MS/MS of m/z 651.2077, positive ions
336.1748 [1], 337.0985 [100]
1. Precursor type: [2M+Na]+
2. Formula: C17H18N2O2S
3. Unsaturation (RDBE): 10
4. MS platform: Bruker timsTOF Pro 2
5. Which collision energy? 20 eV
6. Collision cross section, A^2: 247.9
